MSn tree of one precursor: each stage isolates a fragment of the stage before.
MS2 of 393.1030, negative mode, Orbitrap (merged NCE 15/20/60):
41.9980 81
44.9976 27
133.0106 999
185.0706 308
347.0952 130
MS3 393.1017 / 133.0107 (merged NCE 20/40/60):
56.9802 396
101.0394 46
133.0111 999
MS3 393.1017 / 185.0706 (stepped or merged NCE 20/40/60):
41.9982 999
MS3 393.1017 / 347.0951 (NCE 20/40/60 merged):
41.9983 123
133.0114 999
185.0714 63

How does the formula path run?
C20H17N4O3S-, minus CH2O2 gives C19H15N4OS-
How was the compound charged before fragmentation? [M+HCOO]-
Formula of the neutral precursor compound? C19H16N4OS
Into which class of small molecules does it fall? Organoheterocyclic compounds > Indoles and derivatives > Indoles
Write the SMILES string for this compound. O=C(NCCc1c[nH]c2ccccc12)c1snnc1-c1ccccc1
What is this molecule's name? EiM08-12314
